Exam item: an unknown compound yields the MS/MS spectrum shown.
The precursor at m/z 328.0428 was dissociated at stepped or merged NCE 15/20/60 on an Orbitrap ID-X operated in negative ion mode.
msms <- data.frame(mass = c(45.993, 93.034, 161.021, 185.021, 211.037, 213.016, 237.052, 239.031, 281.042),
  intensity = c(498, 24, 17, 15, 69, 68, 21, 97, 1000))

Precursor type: [M-H]-. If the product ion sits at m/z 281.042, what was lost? HNO2. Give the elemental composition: C14H10F3NO5. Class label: Organic oxygen compounds > Organooxygen compounds > Carbonyl compounds. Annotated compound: Nitisinone. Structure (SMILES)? O=C1CCCC(=O)C1C(=O)c1ccc(C(F)(F)F)cc1[N+](=O)[O-].
